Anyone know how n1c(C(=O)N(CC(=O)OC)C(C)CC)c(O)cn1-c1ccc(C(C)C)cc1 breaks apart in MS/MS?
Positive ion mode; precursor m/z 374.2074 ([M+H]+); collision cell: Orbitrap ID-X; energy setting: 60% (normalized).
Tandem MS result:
mz,intensity,formula
57.070,41,C4H9+
90.055,115,C3H8NO2+
91.054,52,C7H7+
104.049,71,
131.073,107,
132.044,147,
146.096,220,
147.092,52,
159.055,56,C9H7N2O+
186.079,112,C11H10N2O+
229.097,999,C13H13N2O2+
247.108,431,
